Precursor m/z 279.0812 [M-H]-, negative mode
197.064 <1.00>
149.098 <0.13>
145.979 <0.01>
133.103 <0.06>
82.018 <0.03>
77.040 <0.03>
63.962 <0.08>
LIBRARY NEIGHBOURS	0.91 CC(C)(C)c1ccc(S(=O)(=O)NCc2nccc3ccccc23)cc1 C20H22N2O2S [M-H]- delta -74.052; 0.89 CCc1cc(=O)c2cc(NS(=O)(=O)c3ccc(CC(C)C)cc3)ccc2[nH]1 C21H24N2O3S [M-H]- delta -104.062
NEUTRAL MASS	280.0882
CANDIDATE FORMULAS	C13H16N2O3S (+1.1 ppm), C11H18F2N2S2 (+1.9 ppm), C16H12F4 (+3.4 ppm); 35 CHNOPSFCl formulas within 10 ppm
FORMULA	C13H16N2O3S
SMILES	CC(C)(C)c1ccccc1S(=O)(=O)Nc1ccon1
NAME	2-tert-butyl-N-(1,2-oxazol-3-yl)benzene-1-sulfonamide
INSTRUMENT	Bruker timsTOF Pro 2
COLLISION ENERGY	40 eV
CCS	160.3
